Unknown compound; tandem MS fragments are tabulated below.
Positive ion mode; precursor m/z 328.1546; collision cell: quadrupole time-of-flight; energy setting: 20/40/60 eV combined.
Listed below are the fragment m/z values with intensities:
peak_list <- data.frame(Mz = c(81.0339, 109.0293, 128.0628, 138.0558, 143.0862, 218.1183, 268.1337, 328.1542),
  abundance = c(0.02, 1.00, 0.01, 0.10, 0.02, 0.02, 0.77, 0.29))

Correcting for [M+H]+, the parent compound comes out at 328.1546 - 1.0073 = 327.1473 Da.
formula_candidates=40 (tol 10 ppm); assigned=C19H21NO4; error=+0.8 ppm; rdbe=10
Top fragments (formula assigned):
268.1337 C17H18NO2+, loss of C2H4O2
138.0558 C7H8NO2+, loss of C12H14O2
109.0293 C6H5O2+, loss of C13H17NO2
Rough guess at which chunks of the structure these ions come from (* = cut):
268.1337 *C1(c2ccccc2)CCN(C(=O)c2occc2C)CC1
109.0293 *C(=O)c1occc1C
Identified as COC(=O)C1(c2ccccc2)CCN(C(=O)c2occc2C)CC1 (molecular formula C19H21NO4).
